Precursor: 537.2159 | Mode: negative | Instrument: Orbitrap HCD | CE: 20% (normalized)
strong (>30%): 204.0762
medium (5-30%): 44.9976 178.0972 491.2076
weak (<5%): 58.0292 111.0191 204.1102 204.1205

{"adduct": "[M+HCOO]-", "neutral_mass": "492.2173", "candidate_formulas": "C27H29FN4O4 (+0.8 ppm), C21H33N8O2PS (-1.6 ppm), C20H42Cl2N2O5S (-2.9 ppm); 133 CHNOPSFCl formulas within 5 ppm", "formula": "C27H29FN4O4", "fragments": "491.2076 C27H28FN4O4-", "smiles": "C(=O)(NCc1ccccn1)C(C)NC(=O)N1CCc2cc(OC)c(OC)cc2C1c1ccc(F)cc1"}
